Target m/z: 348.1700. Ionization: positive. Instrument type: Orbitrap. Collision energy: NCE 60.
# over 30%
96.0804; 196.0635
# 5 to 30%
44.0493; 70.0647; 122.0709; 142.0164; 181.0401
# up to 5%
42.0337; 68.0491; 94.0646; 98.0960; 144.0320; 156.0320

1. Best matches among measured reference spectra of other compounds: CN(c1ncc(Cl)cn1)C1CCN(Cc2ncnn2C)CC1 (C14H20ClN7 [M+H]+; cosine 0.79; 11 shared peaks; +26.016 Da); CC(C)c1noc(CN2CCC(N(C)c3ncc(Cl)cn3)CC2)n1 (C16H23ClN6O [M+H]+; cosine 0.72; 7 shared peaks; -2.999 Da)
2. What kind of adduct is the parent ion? [M+H]+
3. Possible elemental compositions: C16H22ClN7 (+0.6 ppm), C11H27F2N5OS2 (+0.6 ppm), C11H27FN3O6P (+1.7 ppm), C12H23FN7O2P (-2.2 ppm), C14H26N3O5P (+4.9 ppm); 23 CHNOPSFCl formulas within 5 ppm
4. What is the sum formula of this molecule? C16H22ClN7
5. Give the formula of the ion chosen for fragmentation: C16H23ClN7+
6. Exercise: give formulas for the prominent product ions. 196.0635 C9H11ClN3+, 142.0164 C5H5ClN3+, 122.0709 C6H8N3+, 96.0804 C6H10N+, 44.0493 C2H6N+
7. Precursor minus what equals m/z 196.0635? C7H12N4
8. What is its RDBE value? 9
9. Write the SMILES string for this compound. CN(c1ncc(Cl)cn1)C1CCN(Cc2nnc3n2CCC3)CC1
